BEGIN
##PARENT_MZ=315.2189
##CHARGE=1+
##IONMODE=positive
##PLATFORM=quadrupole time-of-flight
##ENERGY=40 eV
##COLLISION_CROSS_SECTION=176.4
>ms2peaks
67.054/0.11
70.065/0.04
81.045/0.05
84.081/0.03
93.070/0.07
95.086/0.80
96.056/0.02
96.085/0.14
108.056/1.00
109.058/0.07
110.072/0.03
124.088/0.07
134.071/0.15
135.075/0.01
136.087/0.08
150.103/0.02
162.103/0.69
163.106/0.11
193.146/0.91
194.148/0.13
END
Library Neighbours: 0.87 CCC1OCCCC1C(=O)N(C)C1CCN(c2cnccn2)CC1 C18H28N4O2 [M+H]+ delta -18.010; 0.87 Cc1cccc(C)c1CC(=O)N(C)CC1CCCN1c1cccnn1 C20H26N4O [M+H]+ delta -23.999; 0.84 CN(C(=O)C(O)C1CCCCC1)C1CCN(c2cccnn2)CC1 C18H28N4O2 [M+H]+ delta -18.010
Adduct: [M+H]+
Candidate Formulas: C10H28ClFN8 (+2.1 ppm), C18H26N4O (+3.1 ppm), C11H23FN10 (+8.0 ppm); 13 CHNOPSFCl formulas within 10 ppm
Formula: C18H26N4O
Fragments: 193.146 C10H17N4+, 108.056 C5H6N3+, 95.086 C7H11+
Smiles: CC1CC=CCC1C(=O)N(C)C1CCN(c2cccnn2)CC1
Name: (1R,6R)-N,6-dimethyl-N-[1-(pyridazin-3-yl)piperidin-4-yl]cyclohex-3-ene-1-carboxamide
